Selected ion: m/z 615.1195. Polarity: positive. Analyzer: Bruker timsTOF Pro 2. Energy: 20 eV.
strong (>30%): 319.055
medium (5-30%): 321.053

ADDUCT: [2M+Na]+
NEUTRAL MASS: 296.0653
FORMULA: C13H16N2O2S2
FRAGMENTS: 319.055 C13H16N2NaO2S2+
